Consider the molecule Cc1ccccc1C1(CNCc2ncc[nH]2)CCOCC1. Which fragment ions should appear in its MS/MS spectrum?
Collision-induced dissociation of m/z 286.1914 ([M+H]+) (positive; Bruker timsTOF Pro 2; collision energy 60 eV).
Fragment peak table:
strong (>30%): 105.071 [C8H9+] 128.063 [C10H8+] 81.046 [C4H5N2+] 141.071 [C11H9+]
medium (5-30%): 129.070 [C10H9+] 115.055 [C9H7+] 77.040 [C6H5+] 103.055 [C8H7+]
Ion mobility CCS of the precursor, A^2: 166.9
